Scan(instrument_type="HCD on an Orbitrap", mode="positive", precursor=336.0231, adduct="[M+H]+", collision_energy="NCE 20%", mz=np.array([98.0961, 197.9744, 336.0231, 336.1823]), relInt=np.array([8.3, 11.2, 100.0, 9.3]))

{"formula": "C16H8ClF2NO3", "class": "Phenylquinolines", "smiles": "O=C(O)c1cn(-c2ccc(F)cc2)c2cc(Cl)c(F)cc2c1=O"}
